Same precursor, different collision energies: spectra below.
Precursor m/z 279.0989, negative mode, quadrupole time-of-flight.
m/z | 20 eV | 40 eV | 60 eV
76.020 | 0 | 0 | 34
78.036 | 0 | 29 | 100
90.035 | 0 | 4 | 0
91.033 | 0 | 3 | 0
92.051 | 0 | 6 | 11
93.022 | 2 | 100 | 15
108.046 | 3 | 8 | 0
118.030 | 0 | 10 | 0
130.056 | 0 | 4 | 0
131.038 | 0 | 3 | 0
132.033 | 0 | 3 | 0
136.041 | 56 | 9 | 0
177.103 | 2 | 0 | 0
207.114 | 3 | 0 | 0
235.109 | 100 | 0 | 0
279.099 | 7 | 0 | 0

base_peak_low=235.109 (C12H15N2O3-); base_peak_high=78.036 (C5H4N-)
1. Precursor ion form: [M-H]-
2. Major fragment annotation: 235.109 C12H15N2O3-, 136.041 C7H6NO2-, 93.022 C5H3NO-, 92.051 C6H6N-, 78.036 C5H4N-, 76.020 C5H2N-
3. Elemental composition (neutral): C13H16N2O5
4. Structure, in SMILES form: CCCC(NC(=O)c1cccc(C(=O)OC)n1)C(=O)O
